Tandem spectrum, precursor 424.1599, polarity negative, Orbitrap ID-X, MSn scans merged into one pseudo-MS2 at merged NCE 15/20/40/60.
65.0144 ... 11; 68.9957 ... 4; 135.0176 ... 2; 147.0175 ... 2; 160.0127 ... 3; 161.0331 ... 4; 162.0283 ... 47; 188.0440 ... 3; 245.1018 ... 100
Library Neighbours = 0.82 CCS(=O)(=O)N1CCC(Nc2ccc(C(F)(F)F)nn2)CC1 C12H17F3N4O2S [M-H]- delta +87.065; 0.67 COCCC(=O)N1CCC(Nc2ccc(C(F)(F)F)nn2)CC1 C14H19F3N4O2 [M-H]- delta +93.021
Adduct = [M-H]-
Candidate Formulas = C24H25ClFN3O (+0.4 ppm), C19H22F3N5O3 (-0.7 ppm), C16H26ClF6N3O (+0.7 ppm), C15H32N5O3PS2 (-2.9 ppm), C22H29F2NOS2 (+3.1 ppm); 77 CHNOPSFCl formulas within 5 ppm
Formula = C19H22F3N5O3
Fragments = 245.1018 C10H12F3N4-; 162.0283 C5H3F3N3-; 161.0331 C6H4F3N2-; 68.9957 CF3-; 65.0144 C3HN2-
Smiles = COc1ccc(NC(=O)N2CCC(Nc3cc(C(F)(F)F)ncn3)CC2)cc1OC
